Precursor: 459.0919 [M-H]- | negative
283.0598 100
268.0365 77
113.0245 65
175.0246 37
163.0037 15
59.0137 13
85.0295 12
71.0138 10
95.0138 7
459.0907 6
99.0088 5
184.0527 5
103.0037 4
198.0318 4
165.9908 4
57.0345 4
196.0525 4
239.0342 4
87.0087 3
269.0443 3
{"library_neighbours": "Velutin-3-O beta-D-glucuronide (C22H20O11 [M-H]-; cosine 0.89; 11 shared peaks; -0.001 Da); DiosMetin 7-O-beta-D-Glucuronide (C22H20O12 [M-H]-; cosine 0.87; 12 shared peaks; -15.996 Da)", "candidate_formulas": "C17H20F4O10 (-0.2 ppm), C25H10F2N8 (-1.0 ppm), C22H20O11 (-3.0 ppm), C28H17N2O3P (+3.3 ppm), C11H25Cl2F2N6O5P (+4.9 ppm); 198 CHNOPSFCl formulas within 5 ppm", "formula": "C22H20O11", "fragments": "283.0598 C16H11O5-, 268.0365 C15H8O5-, 113.0245 C5H5O3-", "neutral_losses": "C6H8O6 (an anhydro-hexuronic acid) to 283.0598", "diagnostic_ions": "175.0246 = glucuronate minus water, 113.0245 = hexuronic-acid or hexose ring fragment, 59.0137 = acetate or sugar cross-ring ion", "np_class": "Shikimates and Phenylpropanoids; Flavonoids; Flavones", "name": "Wogonoside", "smiles": "COc1c(OC2OC(C(=O)O)C(O)C(O)C2O)cc(O)c2c(=O)cc(-c3ccccc3)oc12", "reported_from": "Scutellaria baicalensis, Scutellaria comosa and 12 more", "instrument": "Orbitrap ID-X", "collision_energy": "merged NCE 15/20/60"}
